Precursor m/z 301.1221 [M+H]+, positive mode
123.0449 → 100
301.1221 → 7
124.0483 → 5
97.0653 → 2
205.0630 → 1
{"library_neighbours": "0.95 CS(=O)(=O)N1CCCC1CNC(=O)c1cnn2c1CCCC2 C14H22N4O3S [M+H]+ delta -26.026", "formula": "C13H20N2O4S", "rdbe": "5", "smiles": "Cc1coc(C)c1C(=O)NCC1CCN(S(C)(=O)=O)C1", "instrument": "Bruker timsTOF Pro 2", "collision_energy": "stepped 20/40/60 eV", "ccs": "163.7"}
